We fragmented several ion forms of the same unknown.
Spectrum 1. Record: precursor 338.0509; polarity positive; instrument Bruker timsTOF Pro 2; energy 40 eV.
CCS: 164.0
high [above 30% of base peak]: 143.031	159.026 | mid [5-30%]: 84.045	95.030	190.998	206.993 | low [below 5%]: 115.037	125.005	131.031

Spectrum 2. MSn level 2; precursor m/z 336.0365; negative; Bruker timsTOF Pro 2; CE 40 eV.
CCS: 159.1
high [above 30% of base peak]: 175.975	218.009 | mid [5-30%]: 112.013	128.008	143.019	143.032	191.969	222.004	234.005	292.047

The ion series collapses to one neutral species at 337.0436 from 338.0509 as [M+H]+, 337.0438 from 336.0365 as [M-H]-.
FORMULA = C12H13F2NO6S
FRAGMENTS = from the [M-H]- precursor, 292.047 C11H12F2NO4S-, 218.009 C8H6F2NO2S-, 191.969 C6H2F2O3S-, 175.975 C6H2F2O2S-, 112.013 C6H2F2-
SMILES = COc1cc(F)c(S(=O)(=O)N2CCOC(C(=O)O)C2)cc1F
